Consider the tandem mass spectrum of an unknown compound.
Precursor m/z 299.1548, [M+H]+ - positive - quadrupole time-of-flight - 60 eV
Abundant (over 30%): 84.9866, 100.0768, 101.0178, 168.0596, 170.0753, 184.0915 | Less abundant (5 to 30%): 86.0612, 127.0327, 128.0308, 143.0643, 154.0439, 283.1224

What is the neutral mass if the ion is [M+H]+? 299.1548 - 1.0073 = 298.1475 Da.
Against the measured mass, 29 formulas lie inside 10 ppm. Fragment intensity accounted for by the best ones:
C13H22N4O2S +3.9 ppm, 100%
C12H24ClFN2O3 +5.3 ppm, 79%
C11H24FN2O4P +5.9 ppm, 96%
C15H20F2N2O2 -5.9 ppm, 87%
C10H20F2N4O4 +7.6 ppm, 86%
Record: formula C13H22N4O2S; mass accuracy +3.9 ppm; RDBE 5; chosen by fragment support.
Identify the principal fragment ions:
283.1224 C12H19N4O2S+, loss of CH4
184.0915 C8H14N3S+, loss of C5H9NO2
170.0753 C7H12N3S+, loss of C6H11NO2
168.0596 C7H10N3S+, loss of C6H13NO2
154.0439 C6H8N3S+, loss of C7H15NO2
127.0327 C5H7N2S+, loss of C8H16N2O2
100.0768 C5H10NO+, loss of C8H13N3OS; methylene-morpholinium
86.0612 C4H8NO+, loss of C9H15N3OS
84.9866 C2HN2S+, loss of C11H22N2O2
Annotated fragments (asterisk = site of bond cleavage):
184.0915 *CN(C)c1nc(C(C)(C)C)ns1
170.0753 *N(C)c1nc(C(C)(C)C)ns1
168.0596 *N(C)c1nc(C(C)(C)C)ns1
86.0612 *N1CCOCC1
With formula C13H22N4O2S, the structure that explains the spectrum is CN(CC(=O)N1CCOCC1)c1nc(C(C)(C)C)ns1.
